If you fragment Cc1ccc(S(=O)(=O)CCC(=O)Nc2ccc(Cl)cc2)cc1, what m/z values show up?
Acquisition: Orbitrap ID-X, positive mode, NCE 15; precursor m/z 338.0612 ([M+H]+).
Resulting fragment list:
30-100% at m/z 139.0213 [C7H7OS+],211.0423 [C10H11O3S+].
5-30% at m/z 182.0367 [C9H9ClNO+],338.0604 [C16H17ClNO3S+].
0-5% at m/z 259.9582.
